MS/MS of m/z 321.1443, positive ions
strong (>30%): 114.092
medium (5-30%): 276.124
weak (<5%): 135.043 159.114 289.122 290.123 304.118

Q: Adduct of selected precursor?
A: [M+H]+
Q: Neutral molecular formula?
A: C16H20N2O5
Q: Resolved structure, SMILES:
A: NC(=O)C1(COC)CCCN1C(=O)Cc1ccc2c(c1)OCO2
Q: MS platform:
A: Bruker timsTOF Pro 2
Q: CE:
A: 20 eV
Q: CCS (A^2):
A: 170.7
